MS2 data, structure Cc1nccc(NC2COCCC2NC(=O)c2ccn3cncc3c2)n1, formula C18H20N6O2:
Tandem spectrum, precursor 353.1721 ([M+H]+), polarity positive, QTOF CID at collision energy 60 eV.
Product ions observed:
peakList = [(69.045, 4.3), (81.045, 3.6, "C4H5N2+"), (83.050, 6.7, "C5H7O+"), (90.034, 25.6, "C6H4N+"), (93.045, 4.5, "C5H5N2+"), (94.053, 3.2, "C5H6N2+"), (94.065, 2.2, "C6H8N+"), (95.061, 11.7, "C5H7N2+"), (109.077, 8.5, "C6H9N2+"), (110.072, 26.6, "C5H8N3+"), (117.046, 100.0, "C7H5N2+"), (122.072, 13.3, "C6H8N3+"), (136.088, 15.6, "C7H10N3+"), (145.040, 51.6, "C8H5N2O+"), (162.104, 4.5, "C9H12N3+"), (164.082, 8.7, "C8H10N3O+")]
